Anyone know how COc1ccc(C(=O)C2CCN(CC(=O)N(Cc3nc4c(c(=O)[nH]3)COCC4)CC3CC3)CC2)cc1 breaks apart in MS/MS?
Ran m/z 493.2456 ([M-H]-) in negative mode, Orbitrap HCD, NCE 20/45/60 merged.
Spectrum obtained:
> 30 %: [493.2434 [C27H33N4O5-]; 234.1238 [C12H16N3O2-]; 204.1136 [C11H14N3O-]]
